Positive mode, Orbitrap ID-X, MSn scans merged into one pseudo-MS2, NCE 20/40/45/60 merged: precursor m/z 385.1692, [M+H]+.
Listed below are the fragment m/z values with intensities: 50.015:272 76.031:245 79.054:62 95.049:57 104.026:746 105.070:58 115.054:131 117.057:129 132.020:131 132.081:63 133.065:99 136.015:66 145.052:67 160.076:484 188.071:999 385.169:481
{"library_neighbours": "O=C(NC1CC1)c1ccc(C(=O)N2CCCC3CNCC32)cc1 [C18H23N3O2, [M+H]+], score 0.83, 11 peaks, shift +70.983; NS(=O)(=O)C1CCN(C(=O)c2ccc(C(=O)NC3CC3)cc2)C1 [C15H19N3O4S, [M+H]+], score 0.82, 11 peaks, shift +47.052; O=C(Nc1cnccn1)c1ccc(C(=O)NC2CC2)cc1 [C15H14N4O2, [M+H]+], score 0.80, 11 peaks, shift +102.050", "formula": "C20H24N4O2S", "fragments": "188.071 C11H10NO2+; 160.076 C10H10NO+; 104.026 C7H4O+; 76.031 C6H4+; 50.015 C4H2+", "rdbe": "11", "smiles": "Cc1csc(N2CCN(C(=O)c3ccc(C(=O)NC4CC4)cc3)CC2C)n1"}
